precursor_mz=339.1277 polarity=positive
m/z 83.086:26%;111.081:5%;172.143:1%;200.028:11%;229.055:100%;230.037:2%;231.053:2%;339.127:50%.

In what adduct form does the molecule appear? [M+H]+
Possible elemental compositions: C17H20ClFN2O2 (+2.0 ppm), C14H26O5S2 (-5.2 ppm), C12H23ClN4O3S (+7.3 ppm), C12H22F4O4S (+8.7 ppm); 71 CHNOPSFCl formulas within 10 ppm
Candidate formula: C17H20ClFN2O2
Resolved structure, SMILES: O=C(Nc1cccc(F)c1Cl)C1CN(C(=O)C2CCCCC2)C1
Instrument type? Bruker timsTOF Pro 2
Energy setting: 20 eV
CCS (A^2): 268.6
